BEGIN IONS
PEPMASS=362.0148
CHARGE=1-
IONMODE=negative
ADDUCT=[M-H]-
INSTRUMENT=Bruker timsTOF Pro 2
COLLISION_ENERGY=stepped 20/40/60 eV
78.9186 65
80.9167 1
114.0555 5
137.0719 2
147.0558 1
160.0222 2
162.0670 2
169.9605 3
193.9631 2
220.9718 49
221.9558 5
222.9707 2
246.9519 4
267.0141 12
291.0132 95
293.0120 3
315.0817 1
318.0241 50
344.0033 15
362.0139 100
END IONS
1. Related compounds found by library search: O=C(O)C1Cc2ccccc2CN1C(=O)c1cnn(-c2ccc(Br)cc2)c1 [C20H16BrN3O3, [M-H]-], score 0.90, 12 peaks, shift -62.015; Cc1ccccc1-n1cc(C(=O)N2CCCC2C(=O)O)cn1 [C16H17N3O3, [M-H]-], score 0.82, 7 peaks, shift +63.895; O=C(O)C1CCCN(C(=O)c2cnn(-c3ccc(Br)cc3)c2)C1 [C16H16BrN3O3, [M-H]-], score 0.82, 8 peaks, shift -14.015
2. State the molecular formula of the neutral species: C15H14BrN3O3
3. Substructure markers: 78.9186 = bromide
4. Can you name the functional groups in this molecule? carboxylic acid, amide, benzene ring, pyrrolidine, pyrazole, aryl bromide
5. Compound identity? 1-[1-(3-bromophenyl)-1H-pyrazole-4-carbonyl]pyrrolidine-2-carboxylic acid
6. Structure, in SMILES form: OC(=O)C1CCCN1C(=O)c1cnn(-c2cccc(Br)c2)c1
